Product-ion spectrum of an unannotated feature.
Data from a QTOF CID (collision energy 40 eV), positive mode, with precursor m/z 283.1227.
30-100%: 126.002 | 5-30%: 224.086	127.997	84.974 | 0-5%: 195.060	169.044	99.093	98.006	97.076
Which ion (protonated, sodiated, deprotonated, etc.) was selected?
[M+H]+
What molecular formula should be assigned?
C12H18N4O2S
What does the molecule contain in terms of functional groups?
amide, tertiary amine, piperazine
Structure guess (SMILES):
CNC(=O)CN1CCN(C(=O)c2csnc2C)CC1
